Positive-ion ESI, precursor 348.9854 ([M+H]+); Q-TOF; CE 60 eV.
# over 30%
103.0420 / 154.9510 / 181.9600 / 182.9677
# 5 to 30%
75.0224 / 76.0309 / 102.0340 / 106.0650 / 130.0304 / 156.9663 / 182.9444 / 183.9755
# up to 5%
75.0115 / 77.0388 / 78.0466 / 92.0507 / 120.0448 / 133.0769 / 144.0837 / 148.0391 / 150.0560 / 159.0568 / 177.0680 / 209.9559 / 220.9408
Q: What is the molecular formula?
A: C11H13BrN2O4S
Q: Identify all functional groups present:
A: carboxylic acid, aniline nitrogen, sulfonamide, benzene ring, aryl bromide
Q: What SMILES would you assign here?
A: Cc1c(Br)cc(NS(=O)(=O)N2CCC2)cc1C(=O)O
